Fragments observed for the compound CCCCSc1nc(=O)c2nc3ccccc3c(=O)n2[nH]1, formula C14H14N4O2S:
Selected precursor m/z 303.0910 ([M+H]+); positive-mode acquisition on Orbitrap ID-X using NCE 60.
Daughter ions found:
INTENSE (> 30 %): 145.0394, 163.0500. MODERATE (5–30 %): 46.9948, 55.0539, 146.0235, 147.0551. FAINT (≤ 5 %): 90.0335, 117.0445, 188.0456.
